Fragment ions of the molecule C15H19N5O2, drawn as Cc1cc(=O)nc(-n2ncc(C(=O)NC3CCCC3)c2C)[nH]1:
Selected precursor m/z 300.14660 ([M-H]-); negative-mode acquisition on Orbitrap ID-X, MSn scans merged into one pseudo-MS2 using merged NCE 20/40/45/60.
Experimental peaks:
strong (>30%): 300.14572 [C15H18N5O2-] 189.07783 [C9H9N4O-] 106.04105 [C5H4N3-] 192.11417 [C10H14N3O-] 81.04570 [C4H5N2-] 124.05153 [C5H6N3O-] 41.01435
medium (5-30%): 82.02981 [C4H4NO-]
